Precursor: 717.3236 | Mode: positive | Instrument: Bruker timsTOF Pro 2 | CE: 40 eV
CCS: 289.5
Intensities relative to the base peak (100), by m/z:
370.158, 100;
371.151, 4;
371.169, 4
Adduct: [2M+Na]+
Formula: C18H25N3O2S
